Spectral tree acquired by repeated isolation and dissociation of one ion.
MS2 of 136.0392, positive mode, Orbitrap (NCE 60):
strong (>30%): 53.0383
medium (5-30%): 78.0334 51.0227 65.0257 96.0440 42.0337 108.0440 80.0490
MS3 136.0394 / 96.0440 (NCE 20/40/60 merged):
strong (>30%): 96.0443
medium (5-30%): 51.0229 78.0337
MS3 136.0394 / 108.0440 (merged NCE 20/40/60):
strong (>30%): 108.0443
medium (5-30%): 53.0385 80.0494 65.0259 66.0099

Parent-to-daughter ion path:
C7H6NO2+, minus C2O gives C5H6NO+
C7H6NO2+, minus CO gives C6H6NO+
Adduct: [M+H-H2O]+
Formula: C7H7NO3
Smiles: Cn1cccc(C(=O)O)c1=O
